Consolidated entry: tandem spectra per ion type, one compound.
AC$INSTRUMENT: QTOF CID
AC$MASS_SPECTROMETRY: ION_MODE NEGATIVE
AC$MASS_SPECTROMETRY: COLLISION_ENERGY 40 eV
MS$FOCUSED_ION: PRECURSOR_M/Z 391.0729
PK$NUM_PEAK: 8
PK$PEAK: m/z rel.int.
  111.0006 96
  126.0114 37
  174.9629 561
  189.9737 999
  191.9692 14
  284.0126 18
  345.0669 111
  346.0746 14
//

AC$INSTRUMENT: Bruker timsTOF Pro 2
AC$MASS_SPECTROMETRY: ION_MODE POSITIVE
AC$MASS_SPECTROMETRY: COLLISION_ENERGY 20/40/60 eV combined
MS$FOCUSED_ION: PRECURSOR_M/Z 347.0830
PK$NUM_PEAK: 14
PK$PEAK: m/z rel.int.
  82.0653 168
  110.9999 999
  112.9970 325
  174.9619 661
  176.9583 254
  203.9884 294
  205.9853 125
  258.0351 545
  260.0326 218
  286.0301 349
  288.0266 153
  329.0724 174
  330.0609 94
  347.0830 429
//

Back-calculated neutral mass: 346.0747 from 391.0729 as [M+HCOO]-; 346.0757 from 347.0830 as [M+H]+.
Formula: C14H19ClN2O4S
Key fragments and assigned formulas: from the [M+H]+ precursor, 286.0301 C12H13ClNO3S+, 258.0351 C11H13ClNO2S+, 203.9884 C7H7ClNO2S+, 174.9619 C6H4ClO2S+, 110.9999 C6H4Cl+
What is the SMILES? O=C(NCCO)C1CCN(S(=O)(=O)c2ccc(Cl)cc2)CC1
